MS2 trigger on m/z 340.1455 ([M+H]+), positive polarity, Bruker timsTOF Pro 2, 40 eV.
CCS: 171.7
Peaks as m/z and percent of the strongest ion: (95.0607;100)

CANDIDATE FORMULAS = C19H18FN3O2 (-0.2 ppm), C14H19ClFN7 (+2.3 ppm), C14H18F5N3O (+3.6 ppm), C11H22F5N3OS (-6.3 ppm); 48 CHNOPSFCl formulas within 10 ppm
FORMULA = C14H19ClFN7
FRAGMENTS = 95.0607 C5H7N2+
GROUPS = tertiary amine; pyrrolidine; pyrazole; pyrimidine; aryl chloride
SMILES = Cn1nccc1CN1CC(F)CC1CNc1ncnc(N)c1Cl
